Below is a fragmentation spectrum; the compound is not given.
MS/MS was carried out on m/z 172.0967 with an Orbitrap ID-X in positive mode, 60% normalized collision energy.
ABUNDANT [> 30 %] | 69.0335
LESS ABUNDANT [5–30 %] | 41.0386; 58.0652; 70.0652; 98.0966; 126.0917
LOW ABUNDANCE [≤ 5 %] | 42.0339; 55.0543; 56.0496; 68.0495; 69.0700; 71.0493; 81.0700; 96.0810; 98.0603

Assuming [M+H]+, what neutral mass results? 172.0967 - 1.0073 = 171.0894 Da.
The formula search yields C8H13NO3 as the only fit within 5 ppm (error -0.7 ppm; RDBE 3).
Explaining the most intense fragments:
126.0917 C7H12NO+, loss of formic acid (or H2O + CO) (CH2O2)
98.0966 C6H12N+, loss of C2H2O3
69.0335 C4H5O+, loss of C4H9NO2
58.0652 C3H8N+, loss of C5H6O3
41.0386 C3H5+, loss of C5H9NO3
Structural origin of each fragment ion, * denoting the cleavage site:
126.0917 *C(CC)N1CCCC1=O
Hence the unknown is CCC(C(=O)O)N1CCCC1=O, corresponding to C8H13NO3.
